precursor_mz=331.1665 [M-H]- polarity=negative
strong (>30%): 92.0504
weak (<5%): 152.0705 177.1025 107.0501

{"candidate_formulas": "C18H24N2O4 (+0.5 ppm), C14H28F3O3P (+2.9 ppm), C19H25FN2S (+4.6 ppm), C18H27ClF2O (+5.8 ppm); 35 CHNOPSFCl formulas within 10 ppm", "formula": "C18H24N2O4", "smiles": "CCCNC(=O)c1ccccc1NC(=O)CC1(C(=O)O)CCCC1", "instrument": "Bruker timsTOF Pro 2", "collision_energy": "60 eV", "ccs": "180.2"}
